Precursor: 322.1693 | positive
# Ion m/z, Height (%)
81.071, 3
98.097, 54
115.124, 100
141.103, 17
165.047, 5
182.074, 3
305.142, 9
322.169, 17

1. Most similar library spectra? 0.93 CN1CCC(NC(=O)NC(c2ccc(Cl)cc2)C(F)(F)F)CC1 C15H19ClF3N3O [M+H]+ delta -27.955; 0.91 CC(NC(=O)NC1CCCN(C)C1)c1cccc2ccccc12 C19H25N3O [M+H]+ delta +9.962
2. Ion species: [M+H]+
3. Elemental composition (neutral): C17H24ClN3O
4. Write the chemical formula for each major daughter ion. 141.103 C7H13N2O+; 115.124 C6H15N2+; 98.097 C6H12N+
5. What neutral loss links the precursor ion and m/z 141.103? C10H12ClN
6. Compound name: 1-[(1RS,2RS)-2-aminocyclohexyl]-3-[(1r,3r)-3-(4-chlorophenyl)cyclobutyl]urea
7. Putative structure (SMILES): C1(c2ccc(Cl)cc2)CC(NC(=O)NC2CCCCC2N)C1
8. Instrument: Bruker timsTOF Pro 2
9. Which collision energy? 20 eV
